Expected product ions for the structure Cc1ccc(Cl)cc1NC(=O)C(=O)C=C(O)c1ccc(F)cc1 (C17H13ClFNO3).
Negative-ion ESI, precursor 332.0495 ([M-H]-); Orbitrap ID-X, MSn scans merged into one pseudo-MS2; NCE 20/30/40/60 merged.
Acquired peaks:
#m/z	RelativeIntensity
41.003	25
75.024	4
95.030	56
137.041	100
140.027	13
163.020	4
244.032	4
262.043	5
314.037	3
332.048	29
